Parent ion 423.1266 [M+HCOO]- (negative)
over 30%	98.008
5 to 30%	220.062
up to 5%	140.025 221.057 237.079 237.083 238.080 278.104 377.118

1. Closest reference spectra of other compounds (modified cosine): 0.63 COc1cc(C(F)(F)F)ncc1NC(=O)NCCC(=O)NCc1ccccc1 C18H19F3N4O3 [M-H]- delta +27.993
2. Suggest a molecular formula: C18H23ClN4OS
3. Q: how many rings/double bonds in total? 9
4. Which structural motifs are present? aniline nitrogen; urea; benzene ring; pyrrolidine; thiazole; aryl chloride
5. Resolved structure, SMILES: C(=O)(NC1CCN(c2ccc(Cl)cc2)C1)NC(C)(C)c1nc(C)cs1
6. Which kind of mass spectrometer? Bruker timsTOF Pro 2
7. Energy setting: 40 eV
8. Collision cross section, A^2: 208.7
